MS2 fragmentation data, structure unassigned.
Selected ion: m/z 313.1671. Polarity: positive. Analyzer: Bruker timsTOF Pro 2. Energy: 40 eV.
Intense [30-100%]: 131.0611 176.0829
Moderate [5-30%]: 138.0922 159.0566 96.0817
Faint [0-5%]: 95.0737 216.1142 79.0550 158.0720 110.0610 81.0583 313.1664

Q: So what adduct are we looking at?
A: [M+H]+
Q: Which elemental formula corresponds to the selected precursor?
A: C17H21N4O2+
Q: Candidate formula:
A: C17H20N4O2
Q: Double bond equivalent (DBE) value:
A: 10
Q: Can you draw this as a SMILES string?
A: CCC(NC(=O)Cc1c[nH]c2ncccc12)c1c(C)noc1C
Q: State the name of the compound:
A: N-[1-(3,5-dimethyl-1,2-oxazol-4-yl)propyl]-2-{1H-pyrrolo[2,3-b]pyridin-3-yl}acetamide
